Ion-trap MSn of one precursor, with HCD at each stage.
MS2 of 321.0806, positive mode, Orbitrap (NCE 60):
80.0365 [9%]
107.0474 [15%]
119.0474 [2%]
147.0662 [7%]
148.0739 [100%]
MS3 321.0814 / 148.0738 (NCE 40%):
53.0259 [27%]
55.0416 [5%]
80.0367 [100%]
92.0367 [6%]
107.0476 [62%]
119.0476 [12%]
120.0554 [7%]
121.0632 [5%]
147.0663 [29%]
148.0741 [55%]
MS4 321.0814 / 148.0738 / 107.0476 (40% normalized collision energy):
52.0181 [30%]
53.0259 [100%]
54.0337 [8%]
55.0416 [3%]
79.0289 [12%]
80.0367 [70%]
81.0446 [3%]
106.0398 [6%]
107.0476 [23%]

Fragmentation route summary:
C14H14FN4O2S+, minus C7H6FO2S gives C7H8N4+, minus C2H3N gives C5H5N3+
Q: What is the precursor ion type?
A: [M+H]+
Q: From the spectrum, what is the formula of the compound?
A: C14H13FN4O2S
Q: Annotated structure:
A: Cc1nc2c(NS(=O)(=O)c3ccc(F)c(C)c3)cccn2n1
Q: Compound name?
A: 4-FLUORO-3-METHYL-N-{2-METHYL-[1,2,4]TRIAZOLO[1,5-A]PYRIDIN-8-YL}BENZENE-1-SULFONAMIDE
